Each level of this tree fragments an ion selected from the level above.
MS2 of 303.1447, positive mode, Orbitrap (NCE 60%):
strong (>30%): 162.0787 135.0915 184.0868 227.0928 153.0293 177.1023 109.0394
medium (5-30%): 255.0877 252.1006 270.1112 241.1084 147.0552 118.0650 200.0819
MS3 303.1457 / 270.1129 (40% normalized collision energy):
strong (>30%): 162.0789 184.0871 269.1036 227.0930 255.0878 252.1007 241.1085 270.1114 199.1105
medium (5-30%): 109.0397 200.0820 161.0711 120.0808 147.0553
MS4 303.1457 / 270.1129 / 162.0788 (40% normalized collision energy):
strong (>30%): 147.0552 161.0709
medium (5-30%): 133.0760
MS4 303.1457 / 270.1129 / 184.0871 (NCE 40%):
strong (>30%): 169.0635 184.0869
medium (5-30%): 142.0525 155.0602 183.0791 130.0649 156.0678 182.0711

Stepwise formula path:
C15H19N4O3+, minus CH5O gives C14H14N4O2+, minus C5H4N2O gives C9H10N2O+
C15H19N4O3+, minus CH5O gives C14H14N4O2+, minus C3H4NO2 gives C11H10N3+
What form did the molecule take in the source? [M+H]+. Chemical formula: C15H18N4O3. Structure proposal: Cc1c(NC(=O)c2c(C(=O)O)cnn2C)cccc1N(C)C.
